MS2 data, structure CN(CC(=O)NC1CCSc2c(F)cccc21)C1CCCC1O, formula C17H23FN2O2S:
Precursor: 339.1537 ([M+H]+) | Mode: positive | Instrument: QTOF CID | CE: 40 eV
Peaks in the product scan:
67.054	3 "C5H7+"
110.097	10 "C7H12N+"
123.061	4 "C8H8F+"
128.107	78 "C7H14NO+"
133.045	10 "C9H6F+"
134.053	44 "C9H7F+"
147.027	2 "C9H7S+"
152.009	8 "C8H5FS+"
155.118	3 "C8H15N2O+"
165.017	3 "C9H6FS+"
167.033	100 "C9H8FS+"
169.030	6
CCS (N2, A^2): 182.8
